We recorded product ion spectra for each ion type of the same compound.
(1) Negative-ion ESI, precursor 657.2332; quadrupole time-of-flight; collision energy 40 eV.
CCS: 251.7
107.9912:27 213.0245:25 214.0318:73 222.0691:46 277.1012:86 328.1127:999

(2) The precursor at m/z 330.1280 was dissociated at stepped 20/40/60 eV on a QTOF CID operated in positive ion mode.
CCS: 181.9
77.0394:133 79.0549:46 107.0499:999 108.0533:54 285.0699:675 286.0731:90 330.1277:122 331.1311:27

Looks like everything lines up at 329.1202 from 657.2332 as [2M-H]-; 329.1207 from 330.1280 as [M+H]+ neutral.
{"formula": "C17H19N3O2S", "fragments": "from the [2M-H]- precursor, 328.1127 C17H18N3O2S-; 222.0691 C10H12N3OS-", "smiles": "CN(C)CCN(Cc1cccc(O)c1)C(=O)c1cc(C#N)cs1", "name": "4-cyano-N-[2-(dimethylamino)ethyl]-N-[(3-hydroxyphenyl)methyl]thiophene-2-carboxamide"}
